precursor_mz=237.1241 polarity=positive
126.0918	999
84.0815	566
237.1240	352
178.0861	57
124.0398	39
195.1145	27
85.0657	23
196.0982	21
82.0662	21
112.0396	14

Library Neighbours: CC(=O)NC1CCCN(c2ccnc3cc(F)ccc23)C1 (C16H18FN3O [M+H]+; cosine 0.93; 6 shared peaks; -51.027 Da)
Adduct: [M+H-H2O]+
Neutral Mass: 254.1267
Formula: C12H18N2O4
Smiles: CC(=O)NC1CCCN(C(=O)C2CC2C(=O)O)C1
Instrument: Bruker timsTOF Pro 2
Collision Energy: 20/40/60 eV combined
